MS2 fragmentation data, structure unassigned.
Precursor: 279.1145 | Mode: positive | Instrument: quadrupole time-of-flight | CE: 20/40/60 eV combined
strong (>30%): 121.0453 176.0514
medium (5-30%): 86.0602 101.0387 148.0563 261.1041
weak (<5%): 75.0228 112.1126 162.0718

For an [M+H]+ ion, the uncharged species has mass 279.1145 - 1.0073 = 278.1072 Da.
At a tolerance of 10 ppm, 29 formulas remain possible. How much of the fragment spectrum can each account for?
C14H15FN2O3 +2.0 ppm, 99%
C8H16FN6O2P +5.7 ppm, 90%
C7H12F2N8O2 +7.5 ppm, 94%
The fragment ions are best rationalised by C14H15FN2O3 (delta +2.0 ppm, RDBE 8).
Main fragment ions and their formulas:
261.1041 C14H14FN2O2+, loss of water (H2O)
176.0514 C10H7FNO+, loss of C4H9NO2
148.0563 C9H7FN+, loss of C5H9NO3
86.0602 C4H8NO+, loss of C10H8FNO2
So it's Cc1cc(F)cc2[nH]c(C(=O)NCC(C)C(=O)O)cc12, which fits C14H15FN2O3.
